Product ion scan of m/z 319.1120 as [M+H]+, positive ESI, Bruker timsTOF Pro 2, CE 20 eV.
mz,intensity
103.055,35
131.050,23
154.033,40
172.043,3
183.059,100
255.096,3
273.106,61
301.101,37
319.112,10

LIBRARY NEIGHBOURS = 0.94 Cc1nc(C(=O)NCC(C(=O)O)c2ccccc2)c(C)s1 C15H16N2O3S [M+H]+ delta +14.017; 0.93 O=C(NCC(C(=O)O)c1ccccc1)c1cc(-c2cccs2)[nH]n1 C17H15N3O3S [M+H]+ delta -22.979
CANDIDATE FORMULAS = C16H18N2O3S (+2.9 ppm), C11H18F4N2O2S (+7.0 ppm), C8H17ClF2N6O3 (+9.0 ppm); 66 CHNOPSFCl formulas within 10 ppm
FORMULA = C16H18N2O3S
FRAGMENTS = 301.101 C16H17N2O2S+; 273.106 C15H17N2OS+; 183.059 C8H11N2OS+; 154.033 C7H8NOS+; 103.055 C8H7+
NEUTRAL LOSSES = H2O (water) to 301.101, CH2O2 (formic acid (or H2O + CO)) to 273.106
SMILES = CC(C)c1nc(C(=O)NCC(C(=O)O)c2ccccc2)cs1
